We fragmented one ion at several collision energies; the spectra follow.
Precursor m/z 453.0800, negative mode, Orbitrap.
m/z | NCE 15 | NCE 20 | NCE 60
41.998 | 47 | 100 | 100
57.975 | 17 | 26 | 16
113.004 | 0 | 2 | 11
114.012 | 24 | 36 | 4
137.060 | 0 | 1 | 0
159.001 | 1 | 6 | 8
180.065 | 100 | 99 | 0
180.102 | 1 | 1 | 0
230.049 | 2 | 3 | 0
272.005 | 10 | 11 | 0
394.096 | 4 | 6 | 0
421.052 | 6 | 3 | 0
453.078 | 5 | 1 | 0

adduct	[M-H]-
fragments	41.998 CNO-
formula	C20H18N6O3S2
smiles	COc1cccc(OC)c1C(=O)NC(=S)Nc1cccc(-c2nn3c(C)nnc3s2)c1
